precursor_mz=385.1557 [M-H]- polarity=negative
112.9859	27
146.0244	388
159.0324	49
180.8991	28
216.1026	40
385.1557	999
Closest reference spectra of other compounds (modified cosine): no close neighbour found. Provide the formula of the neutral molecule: C24H22N2O3. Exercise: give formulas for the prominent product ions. 216.1026 C13H14NO2-, 159.0324 C9H5NO2-, 146.0244 C8H4NO2-. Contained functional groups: amide, imide, benzene ring. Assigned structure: CC(C)CC(C(=O)Nc1ccc2ccccc2c1)N1C(=O)c2ccccc2C1=O. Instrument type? Orbitrap ID-X. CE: NCE 20.
